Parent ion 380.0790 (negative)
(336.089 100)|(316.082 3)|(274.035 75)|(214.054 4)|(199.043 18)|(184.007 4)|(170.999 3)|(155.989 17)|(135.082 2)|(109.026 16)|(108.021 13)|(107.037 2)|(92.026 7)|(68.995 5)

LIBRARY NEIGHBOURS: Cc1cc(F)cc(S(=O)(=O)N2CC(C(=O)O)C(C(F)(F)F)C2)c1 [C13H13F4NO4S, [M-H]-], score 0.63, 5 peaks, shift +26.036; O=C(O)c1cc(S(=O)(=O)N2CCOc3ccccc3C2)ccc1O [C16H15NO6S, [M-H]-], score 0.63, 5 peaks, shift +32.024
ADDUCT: [M-H]-
CANDIDATE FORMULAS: C15H18F3NO5S (+1.3 ppm), C20H15NO7 (+3.7 ppm), C12H16N9O2PS (-5.9 ppm), C12H20Cl2F3N3O3 (+7.6 ppm), C9H25ClN5O3PS2 (+9.9 ppm); 148 CHNOPSFCl formulas within 10 ppm
FORMULA: C15H18F3NO5S
GROUPS: carboxylic acid; sulfonamide; benzene ring; pyrrolidine; trifluoromethyl
SMILES: FC(F)(F)C1(C(=O)O)CCN(S(=O)(=O)c2ccc(OC(C)C)cc2)C1
NAME: 1-[4-(propan-2-yloxy)benzenesulfonyl]-3-(trifluoromethyl)pyrrolidine-3-carboxylic acid
INSTRUMENT: Bruker timsTOF Pro 2
COLLISION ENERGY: 20/40/60 eV combined
CCS: 174.0
